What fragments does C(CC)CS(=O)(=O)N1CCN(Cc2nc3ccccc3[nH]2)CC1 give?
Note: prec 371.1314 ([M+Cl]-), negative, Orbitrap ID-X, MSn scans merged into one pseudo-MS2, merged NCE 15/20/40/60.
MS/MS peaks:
• 130.0530 → 14 = C8H6N2-
• 172.0875 → 7 = C10H10N3-
• 205.1003 → 8
• 215.1293 → 52 = C12H15N4-
• 335.1538 → 100 = C16H23N4O2S-
